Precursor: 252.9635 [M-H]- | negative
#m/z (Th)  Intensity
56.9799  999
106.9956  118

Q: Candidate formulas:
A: C10H6O4S2 (+0.1 ppm), C9H6Cl2F2O2 (-2.0 ppm), C10H4ClFN2OS (-3.6 ppm); 13 CHNOPSFCl formulas within 5 ppm
Q: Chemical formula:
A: C10H6O4S2
Q: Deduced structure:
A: O=C(O)c1ccc(-c2ccc(C(=O)O)s2)s1
Q: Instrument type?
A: Orbitrap ID-X
Q: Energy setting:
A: 60% (normalized)
